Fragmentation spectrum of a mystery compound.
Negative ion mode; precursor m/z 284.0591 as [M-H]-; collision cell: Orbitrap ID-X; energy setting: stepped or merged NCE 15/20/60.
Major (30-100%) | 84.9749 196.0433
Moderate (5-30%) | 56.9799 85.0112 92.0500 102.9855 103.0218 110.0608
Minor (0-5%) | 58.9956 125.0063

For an [M-H]- ion, the uncharged species has mass 284.0591 + 1.0073 = 285.0664 Da.
Tolerance 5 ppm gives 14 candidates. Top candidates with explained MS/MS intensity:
C7H16ClN5O3S +0.5 ppm, 100%
C13H8FN5O2 +0.6 ppm, 58%
C10H17F2NO2S2 -1.8 ppm, 57%
C12H15NO5S -2.5 ppm, 100%
C10H9F2N5O3 -3.4 ppm, 58%
Parsimony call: C12H15NO5S (-2.5 ppm, RDBE 6) beats C7H16ClN5O3S, which covers the fragments equally but needs more heteroatom kinds.
Top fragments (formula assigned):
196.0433 C9H10NO2S-, loss of C3H4O3
110.0608 C6H8NO-, loss of C6H6O4S
103.0218 C4H7OS-, loss of C8H7NO4
102.9855 C3H3O2S-, loss of C9H11NO3
85.0112 C4H5S-, loss of C8H9NO5
84.9749 C3HOS-, loss of C9H13NO4
56.9799 C2HS-, loss of C10H13NO5
Interpreted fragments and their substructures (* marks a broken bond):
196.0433 *C1=C(C2CCCO2)SC2C(*)C(=O)N12
Classification: Amino acids, peptides, and analogues
Annotated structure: faropenem (C12H15NO5S), CC(O)C1C(=O)N2C(C(=O)O)=C(C3CCCO3)SC12
Stereochemistry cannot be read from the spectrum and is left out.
